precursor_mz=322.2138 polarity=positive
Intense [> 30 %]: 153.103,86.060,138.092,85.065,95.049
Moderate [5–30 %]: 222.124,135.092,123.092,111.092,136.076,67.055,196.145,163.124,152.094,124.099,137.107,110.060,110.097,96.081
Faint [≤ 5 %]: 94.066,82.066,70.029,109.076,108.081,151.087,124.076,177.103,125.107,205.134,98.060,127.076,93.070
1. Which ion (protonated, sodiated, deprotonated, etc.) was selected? [M+H]+
2. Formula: C17H27N3O3
3. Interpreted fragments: 153.103 C8H13N2O+, 138.092 C8H12NO+, 95.049 C6H7O+, 86.060 C4H8NO+, 85.065 C5H9O+
4. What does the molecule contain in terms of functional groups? amide, methoxy, morpholine, pyrazole
5. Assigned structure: COC1(CC(=O)N2CCOCC2c2c(C)nn(C)c2C)CCC1
6. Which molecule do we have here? 2-(1-methoxycyclobutyl)-1-[3-(1,3,5-trimethyl-1H-pyrazol-4-yl)morpholin-4-yl]ethan-1-one
7. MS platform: Bruker timsTOF Pro 2
8. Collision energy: 40 eV
9. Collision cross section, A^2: 176.4
